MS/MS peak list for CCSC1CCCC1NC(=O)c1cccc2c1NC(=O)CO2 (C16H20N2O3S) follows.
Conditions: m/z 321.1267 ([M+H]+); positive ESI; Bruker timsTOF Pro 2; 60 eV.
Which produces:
176.0353(0.52) "C9H6NO3+"
148.0397(0.83) "C8H6NO2+"
120.0448(0.37) "C7H6NO+"
106.0293(0.39) "C6H4NO+"
102.0342(0.06) "C7H4N+"
93.0339(0.23) "C6H5O+"
92.0500(1.00) "C6H6N+"
84.0812(0.06) "C5H10N+"
78.0344(0.12) "C5H4N+"
77.0392(0.32) "C6H5+"
67.0548(0.07) "C5H7+"
65.0392(0.22) "C5H5+"
CCS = 175.8
